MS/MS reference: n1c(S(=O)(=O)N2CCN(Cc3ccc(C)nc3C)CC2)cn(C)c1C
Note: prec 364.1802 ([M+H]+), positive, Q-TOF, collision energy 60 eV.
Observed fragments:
mz = [77.040, 79.056, 91.055, 92.051, 93.071, 103.055, 105.058, 107.074, 120.082, 122.097];
relInt = [23, 3, 5, 3, 5, 2, 3, 8, 100, 6];
Collision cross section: 185.7
